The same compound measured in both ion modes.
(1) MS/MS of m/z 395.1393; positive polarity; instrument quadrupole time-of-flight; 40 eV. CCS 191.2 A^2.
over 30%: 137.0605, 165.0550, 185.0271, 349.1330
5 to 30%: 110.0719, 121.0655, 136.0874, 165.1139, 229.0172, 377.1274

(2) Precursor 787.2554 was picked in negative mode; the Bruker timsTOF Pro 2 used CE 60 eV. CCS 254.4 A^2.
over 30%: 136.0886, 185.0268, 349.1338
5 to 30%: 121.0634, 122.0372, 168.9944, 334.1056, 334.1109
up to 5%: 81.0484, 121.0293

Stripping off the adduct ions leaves 394.1320 from 395.1393 as [M+H]+; 394.1313 from 787.2554 as [2M-H]-.
Question: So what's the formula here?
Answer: C17H22N4O5S
Question: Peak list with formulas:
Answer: from the [M+H]+ precursor, 349.1330 C16H21N4O3S+, 185.0271 C8H9O3S+, 165.0550 C9H9O3+, 137.0605 C8H9O2+, 121.0655 C8H9O+
Question: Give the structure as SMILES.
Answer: COc1ccc(S(=O)(=O)N2CCCC(c3nncn3C)C2)cc1CC(=O)O
